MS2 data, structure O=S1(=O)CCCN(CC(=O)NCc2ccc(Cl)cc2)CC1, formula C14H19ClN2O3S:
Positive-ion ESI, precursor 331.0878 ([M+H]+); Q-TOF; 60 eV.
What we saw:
68.050:60[C4H6N+] 69.057:134[C4H7N+] 89.006:61[C3H5OS+] 89.038:288[C7H5+] 91.021:79[C3H7OS+] 96.081:416[C6H10N+] 99.000:118 107.016:568[C3H7O2S+] 118.033:57[C4H8NOS+] 125.016:999[C7H6Cl+] 162.059:687[C6H12NO2S+]
